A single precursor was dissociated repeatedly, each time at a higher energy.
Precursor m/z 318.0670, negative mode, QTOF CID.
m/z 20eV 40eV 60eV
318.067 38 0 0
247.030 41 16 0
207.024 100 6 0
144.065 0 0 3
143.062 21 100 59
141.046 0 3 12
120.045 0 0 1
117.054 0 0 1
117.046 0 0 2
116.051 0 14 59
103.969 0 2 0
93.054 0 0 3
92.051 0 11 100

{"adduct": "[M-H]-", "fragments": "207.024 C9H7N2O2S-; 143.062 C9H7N2-; 141.046 C9H5N2-", "formula": "C13H13N5O3S", "smiles": "CCc1nc(NS(=O)(=O)c2cnn(-c3ccccc3)c2)no1"}
